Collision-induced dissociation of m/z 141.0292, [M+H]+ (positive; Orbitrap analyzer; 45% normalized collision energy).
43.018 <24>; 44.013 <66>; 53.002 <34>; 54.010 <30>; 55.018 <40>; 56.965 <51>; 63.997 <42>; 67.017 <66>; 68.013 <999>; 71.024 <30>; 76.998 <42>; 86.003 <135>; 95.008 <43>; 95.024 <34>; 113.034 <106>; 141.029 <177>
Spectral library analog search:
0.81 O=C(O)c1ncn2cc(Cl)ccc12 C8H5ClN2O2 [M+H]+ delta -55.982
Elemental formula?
C5H4N2O3
Key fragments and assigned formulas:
113.034 C4H5N2O2+; 95.024 C4H3N2O+
What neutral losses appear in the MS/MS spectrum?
CO (carbon monoxide) to 113.034, CH2O2 (formic acid (or H2O + CO)) to 95.024
Give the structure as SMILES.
O=C(O)c1n[nH]ccc1=O
